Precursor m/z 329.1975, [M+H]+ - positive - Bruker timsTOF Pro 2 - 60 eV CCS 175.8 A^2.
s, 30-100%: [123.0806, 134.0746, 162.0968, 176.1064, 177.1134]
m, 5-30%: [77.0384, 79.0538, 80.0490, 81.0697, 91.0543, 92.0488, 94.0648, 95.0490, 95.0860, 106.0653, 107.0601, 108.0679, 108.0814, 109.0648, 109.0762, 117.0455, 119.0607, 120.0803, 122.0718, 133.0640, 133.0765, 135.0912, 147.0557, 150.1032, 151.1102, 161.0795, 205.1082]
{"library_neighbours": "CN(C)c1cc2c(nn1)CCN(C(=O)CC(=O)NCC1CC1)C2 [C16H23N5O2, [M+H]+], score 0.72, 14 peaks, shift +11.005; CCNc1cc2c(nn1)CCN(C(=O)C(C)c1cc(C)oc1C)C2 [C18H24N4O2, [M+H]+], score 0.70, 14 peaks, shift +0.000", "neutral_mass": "328.1899", "candidate_formulas": "C10H26ClFN8O (0.0 ppm), C18H24N4O2 (+0.9 ppm), C12H30Cl2N6 (-2.1 ppm), C10H25FN6O5 (+9.7 ppm); 30 CHNOPSFCl formulas within 10 ppm", "formula": "C18H24N4O2", "precursor_ion": "C18H25N4O2+", "fragments": "177.1134 C9H13N4+, 176.1064 C11H14NO+, 134.0746 C9H10O+, 133.0640 C9H9O+, 123.0806 C8H11O+", "rdbe": "9", "smiles": "C1c2cc(N(C)C)nnc2CCN1C(=O)C(C)c1cc(C)oc1C"}
